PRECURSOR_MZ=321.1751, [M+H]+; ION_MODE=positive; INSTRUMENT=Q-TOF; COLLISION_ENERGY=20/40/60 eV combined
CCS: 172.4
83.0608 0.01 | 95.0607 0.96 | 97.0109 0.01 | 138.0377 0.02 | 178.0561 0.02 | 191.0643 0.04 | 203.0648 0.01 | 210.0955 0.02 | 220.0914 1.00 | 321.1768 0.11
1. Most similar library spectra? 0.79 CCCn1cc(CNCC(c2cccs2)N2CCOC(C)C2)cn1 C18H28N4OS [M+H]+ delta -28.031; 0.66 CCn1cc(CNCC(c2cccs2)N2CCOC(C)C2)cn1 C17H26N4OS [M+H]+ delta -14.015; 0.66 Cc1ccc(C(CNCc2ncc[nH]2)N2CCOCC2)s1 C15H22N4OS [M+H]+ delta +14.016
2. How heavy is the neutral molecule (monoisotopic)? 320.1671
3. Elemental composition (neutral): C16H24N4OS
4. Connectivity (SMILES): n1(C)ccnc1CNCC(c1cccs1)N1CCOC(C)C1
